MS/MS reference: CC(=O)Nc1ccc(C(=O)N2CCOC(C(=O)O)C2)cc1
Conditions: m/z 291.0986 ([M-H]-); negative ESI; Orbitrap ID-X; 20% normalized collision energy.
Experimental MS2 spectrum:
strong (>30%): 291.0979 [C14H15N2O5-] 203.0819 [C11H11N2O2-]
medium (5-30%): 247.1081 [C13H15N2O3-] 43.0185 [C2H3O-] 41.0028 [C2HO-]
weak (<5%): 249.0874 [C12H13N2O4-] 178.0502 [C9H8NO3-]
